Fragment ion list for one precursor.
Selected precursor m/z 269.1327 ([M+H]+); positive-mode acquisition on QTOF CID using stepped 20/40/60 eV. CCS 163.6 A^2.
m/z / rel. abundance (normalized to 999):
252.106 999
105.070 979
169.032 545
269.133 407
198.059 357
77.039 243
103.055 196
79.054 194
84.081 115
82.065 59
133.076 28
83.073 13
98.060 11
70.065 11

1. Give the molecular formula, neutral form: C13H20N2O2S
2. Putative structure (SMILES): C1CCC(CN)N1S(=O)(=O)c1ccc(C)cc1C
